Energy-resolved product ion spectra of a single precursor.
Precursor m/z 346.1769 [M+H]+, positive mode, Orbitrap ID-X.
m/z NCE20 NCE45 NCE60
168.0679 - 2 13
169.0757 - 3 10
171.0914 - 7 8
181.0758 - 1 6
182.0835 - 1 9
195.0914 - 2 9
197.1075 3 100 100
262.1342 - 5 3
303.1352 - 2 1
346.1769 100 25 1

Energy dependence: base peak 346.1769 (C19H20N7+) at low CE -> 197.1075 (C13H13N2+) at high CE.
Formula: C19H19N7
Smiles: Cc1cc(N2CCC(c3ccc4cccnc4n3)CC2)n2ncnc2n1
